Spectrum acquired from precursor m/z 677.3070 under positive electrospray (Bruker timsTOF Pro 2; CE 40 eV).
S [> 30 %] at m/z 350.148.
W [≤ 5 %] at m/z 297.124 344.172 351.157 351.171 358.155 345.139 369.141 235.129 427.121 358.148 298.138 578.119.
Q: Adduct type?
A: [2M+Na]+
Q: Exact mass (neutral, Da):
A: 327.1583
Q: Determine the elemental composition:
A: C18H21N3O3
Q: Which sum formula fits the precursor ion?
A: C36H42N6NaO6+
Q: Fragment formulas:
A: 350.148 C18H21N3NaO3+
